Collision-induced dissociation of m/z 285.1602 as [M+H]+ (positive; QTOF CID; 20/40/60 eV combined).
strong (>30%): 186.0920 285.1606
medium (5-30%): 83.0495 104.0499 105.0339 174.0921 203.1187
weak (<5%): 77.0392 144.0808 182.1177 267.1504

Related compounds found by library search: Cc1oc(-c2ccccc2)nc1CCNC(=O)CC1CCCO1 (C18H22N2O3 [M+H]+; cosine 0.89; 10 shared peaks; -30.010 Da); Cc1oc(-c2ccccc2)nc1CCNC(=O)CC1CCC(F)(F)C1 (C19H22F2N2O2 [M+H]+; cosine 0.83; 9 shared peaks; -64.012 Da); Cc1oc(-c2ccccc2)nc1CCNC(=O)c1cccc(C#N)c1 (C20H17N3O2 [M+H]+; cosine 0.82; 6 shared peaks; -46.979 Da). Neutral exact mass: 284.1525. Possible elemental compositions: C17H20N2O2 (+1.6 ppm), C7H18F2N8O2 (+3.0 ppm), C12H26FO4P (-8.3 ppm), C11H25ClN2O4 (+9.3 ppm); 23 CHNOPSFCl formulas within 10 ppm. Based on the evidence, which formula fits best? C17H20N2O2. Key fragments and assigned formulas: 203.1187 C12H15N2O+; 186.0920 C12H12NO+; 83.0495 C5H7O+. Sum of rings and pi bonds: 9. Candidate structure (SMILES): Cc1oc(-c2ccccc2)nc1CCNC(=O)C1CCC1.
